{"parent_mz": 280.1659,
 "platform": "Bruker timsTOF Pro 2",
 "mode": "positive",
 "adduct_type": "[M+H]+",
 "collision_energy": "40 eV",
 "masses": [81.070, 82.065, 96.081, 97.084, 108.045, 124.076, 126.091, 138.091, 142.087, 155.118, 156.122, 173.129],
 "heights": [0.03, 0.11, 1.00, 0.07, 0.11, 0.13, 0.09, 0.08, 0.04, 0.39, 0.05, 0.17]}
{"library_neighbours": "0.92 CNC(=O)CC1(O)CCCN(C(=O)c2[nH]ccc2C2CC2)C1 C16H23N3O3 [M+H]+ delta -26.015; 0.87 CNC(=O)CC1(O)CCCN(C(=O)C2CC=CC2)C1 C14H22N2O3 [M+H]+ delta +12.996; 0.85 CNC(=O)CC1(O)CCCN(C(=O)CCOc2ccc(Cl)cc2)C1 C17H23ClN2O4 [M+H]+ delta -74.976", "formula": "C14H21N3O3", "smiles": "CNC(=O)CC1(O)CCCN(C(=O)c2[nH]ccc2C)C1", "name": "2-[3-hydroxy-1-(3-methyl-1H-pyrrole-2-carbonyl)piperidin-3-yl]-N-methylacetamide"}
